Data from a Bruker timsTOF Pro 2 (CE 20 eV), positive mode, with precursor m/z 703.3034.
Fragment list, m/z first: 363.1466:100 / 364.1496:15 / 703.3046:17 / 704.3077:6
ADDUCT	[2M+Na]+
FORMULA	C15H24N4O3S
